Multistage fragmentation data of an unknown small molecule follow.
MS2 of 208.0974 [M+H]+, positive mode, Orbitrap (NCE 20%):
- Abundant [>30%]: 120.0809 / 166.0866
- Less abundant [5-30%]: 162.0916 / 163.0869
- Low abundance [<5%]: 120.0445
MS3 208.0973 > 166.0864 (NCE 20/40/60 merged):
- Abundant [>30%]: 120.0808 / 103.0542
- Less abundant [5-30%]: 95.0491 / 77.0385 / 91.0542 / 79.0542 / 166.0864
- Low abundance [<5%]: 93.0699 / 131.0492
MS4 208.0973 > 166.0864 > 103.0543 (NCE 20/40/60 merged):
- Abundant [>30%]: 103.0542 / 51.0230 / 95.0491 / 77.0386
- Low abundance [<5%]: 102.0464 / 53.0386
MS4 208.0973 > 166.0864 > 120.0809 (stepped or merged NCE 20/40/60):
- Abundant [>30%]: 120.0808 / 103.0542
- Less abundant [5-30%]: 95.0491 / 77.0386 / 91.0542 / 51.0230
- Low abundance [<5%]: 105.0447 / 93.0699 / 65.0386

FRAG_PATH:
C11H14NO3+ -(C2H2O)-> C9H12NO2+ -(CH5NO2)-> C8H7+
C11H14NO3+ -(C2H2O)-> C9H12NO2+ -(CH2O2)-> C8H10N+
Identify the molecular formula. C11H13NO3
What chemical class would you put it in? Organic acids and derivatives > Carboxylic acids and derivatives > Amino acids, peptides, and analogues
Common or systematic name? N-Acetyl-L-phenylalanine
Proposed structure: CC(=O)NC(Cc1ccccc1)C(=O)O
Taxa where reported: Caenorhabditis elegans
